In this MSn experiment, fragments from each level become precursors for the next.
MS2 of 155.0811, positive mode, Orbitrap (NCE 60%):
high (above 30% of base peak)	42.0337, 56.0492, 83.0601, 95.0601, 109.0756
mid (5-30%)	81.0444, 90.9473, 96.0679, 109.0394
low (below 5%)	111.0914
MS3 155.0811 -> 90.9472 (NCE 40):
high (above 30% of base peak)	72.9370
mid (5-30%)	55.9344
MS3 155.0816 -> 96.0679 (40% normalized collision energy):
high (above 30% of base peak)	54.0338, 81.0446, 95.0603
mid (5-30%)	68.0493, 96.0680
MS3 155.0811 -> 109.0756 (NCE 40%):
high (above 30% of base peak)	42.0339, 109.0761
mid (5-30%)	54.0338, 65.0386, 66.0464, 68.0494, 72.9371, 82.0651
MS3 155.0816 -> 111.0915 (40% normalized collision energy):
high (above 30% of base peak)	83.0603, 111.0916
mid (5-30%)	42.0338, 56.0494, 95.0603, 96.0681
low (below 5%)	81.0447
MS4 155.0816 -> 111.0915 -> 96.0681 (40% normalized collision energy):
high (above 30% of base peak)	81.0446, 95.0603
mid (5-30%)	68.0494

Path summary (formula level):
C7H11N2O2+ -(C2H3O2)-> C5H8N2+
C7H11N2O2+ -(CH2O2)-> C6H9N2+
C7H11N2O2+ -(CO2)-> C6H11N2+ -(CH3)-> C5H8N2+
1. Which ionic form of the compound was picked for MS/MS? [M+H]+
2. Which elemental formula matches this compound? C7H10N2O2
3. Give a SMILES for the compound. CCc1nn(C)cc1C(=O)O
